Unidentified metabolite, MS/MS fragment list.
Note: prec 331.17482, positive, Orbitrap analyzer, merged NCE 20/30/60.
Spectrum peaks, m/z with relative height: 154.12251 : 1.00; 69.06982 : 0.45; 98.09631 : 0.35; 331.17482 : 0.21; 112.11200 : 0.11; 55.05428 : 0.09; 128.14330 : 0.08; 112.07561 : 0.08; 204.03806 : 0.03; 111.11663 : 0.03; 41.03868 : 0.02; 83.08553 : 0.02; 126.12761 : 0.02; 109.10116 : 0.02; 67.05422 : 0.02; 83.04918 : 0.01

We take [M+H]+, so the intact neutral weighs 331.17482 - 1.0073 = 330.1675 Da.
Formula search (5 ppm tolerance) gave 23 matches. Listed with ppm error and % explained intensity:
C10H19FN10O2 -0.3 ppm, 99%
C15H21F3N4O +2.4 ppm, 100%
C13H18N10O +3.1 ppm, 99%
C17H22N4O3 -5.0 ppm, 99%
Given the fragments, C15H21F3N4O is the most plausible formula (+2.4 ppm; RDBE 6).
Product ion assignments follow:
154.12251 C9H16NO+, loss of C6H6F3N3
128.14330 C8H18N+, loss of C7H4F3N3O
112.11200 C7H14N+, loss of C8H8F3N3O
112.07561 C6H10NO+, loss of C9H12F3N3
98.09631 C6H12N+, loss of C9H10F3N3O
69.06982 C5H9+, loss of C10H13F3N4O
55.05428 C4H7+, loss of C11H15F3N4O
Assign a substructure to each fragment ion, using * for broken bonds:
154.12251 *C(=O)N1CCC(C)C(C)(C)C1
128.14330 *N1CCC(C)C(C)(C)C1
69.06982 *C(C)C(*)(C)C
The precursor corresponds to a C15H21F3N4O species with structure c1cnc(CNC(=O)N2CCC(C)C(C)(C)C2)nc1C(F)(F)F.
